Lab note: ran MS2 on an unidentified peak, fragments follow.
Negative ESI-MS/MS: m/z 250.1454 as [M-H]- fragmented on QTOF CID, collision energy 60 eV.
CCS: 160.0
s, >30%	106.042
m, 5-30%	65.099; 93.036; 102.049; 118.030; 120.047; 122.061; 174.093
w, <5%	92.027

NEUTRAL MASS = 251.1521
PRECURSOR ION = C14H20NO3-
FORMULA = C14H21NO3
SMILES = OCCC1(NCc2cccc(O)c2)CCOCC1
